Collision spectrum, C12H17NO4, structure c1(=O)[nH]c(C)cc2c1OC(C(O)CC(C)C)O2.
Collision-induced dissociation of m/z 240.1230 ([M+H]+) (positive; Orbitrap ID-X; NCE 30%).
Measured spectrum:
mz         RA         ion
43.018     3          C2H3O+
81.070     2          C6H9+
112.039    4          C5H6NO2+
140.034    7          C6H6NO3+
141.042    3          C6H7NO3+
142.050    100        C6H8NO3+
240.123    5          C12H18NO4+
